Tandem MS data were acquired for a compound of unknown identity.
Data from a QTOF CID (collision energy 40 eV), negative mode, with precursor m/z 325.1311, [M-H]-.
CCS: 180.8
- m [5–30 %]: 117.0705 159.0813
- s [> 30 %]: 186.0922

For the [M-H]- case the neutral comes to 325.1311 + 1.0073 = 326.1384 Da.
formula_candidates=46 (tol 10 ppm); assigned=C17H18N4O3; error=+1.5 ppm; rdbe=11
Subformula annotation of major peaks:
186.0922 C12H12NO-, loss of C5H5N3O2
159.0813 C11H11O-, loss of C6H6N4O2
117.0705 C9H9-, loss of C8H8N4O3
Assigned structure Cc1nnc2n1CC(C(=O)O)N(C(=O)c1cccc3c1CCC3)C2; molecular formula C17H18N4O3.
